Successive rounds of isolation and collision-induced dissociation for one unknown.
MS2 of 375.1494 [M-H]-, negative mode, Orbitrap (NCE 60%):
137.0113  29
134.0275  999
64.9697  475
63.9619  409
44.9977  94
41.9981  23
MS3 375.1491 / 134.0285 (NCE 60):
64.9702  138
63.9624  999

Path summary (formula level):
C18H23N4O3S-, minus C14H15N3O gives C4H8NO2S-
Top-ranked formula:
C18H24N4O3S
2D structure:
Cn1cc(CCCNC(=O)c2cccc(S(=O)(=O)N3CCCC3)c2)cn1
